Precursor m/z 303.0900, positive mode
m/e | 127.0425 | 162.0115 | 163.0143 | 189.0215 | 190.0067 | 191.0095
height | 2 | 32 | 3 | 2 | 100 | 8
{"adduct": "[M+H]+", "neutral_mass": "302.0822", "candidate_formulas": "C16H15ClN2O2 (+1.7 ppm), C10H19FO7S (-2.7 ppm), C9H17F3N4S2 (-6.5 ppm), C9H12ClFN8O (+6.8 ppm); 55 CHNOPSFCl formulas within 10 ppm", "formula": "C16H15ClN2O2", "groups": "amide, alcohol, benzene ring, pyridine, piperidine, pyrrolidine, aryl chloride", "smiles": "O=C(c1cc(Cl)cc2cccnc12)N1CC2C(CO)C2C1", "instrument": "Bruker timsTOF Pro 2", "collision_energy": "40 eV", "ccs": "169.3"}
